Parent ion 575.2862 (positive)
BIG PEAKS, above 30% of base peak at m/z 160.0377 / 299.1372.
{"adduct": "[2M+Na]+", "formula": "C15H20N2O3", "fragments": "299.1372 C15H20N2NaO3+; 160.0377 C7H7NNaO2+", "smiles": "C1CCC(N(CC(=O)O)C(=O)c2cccc(C)n2)CC1", "instrument": "Bruker timsTOF Pro 2", "collision_energy": "20/40/60 eV combined", "ccs": "234.0"}
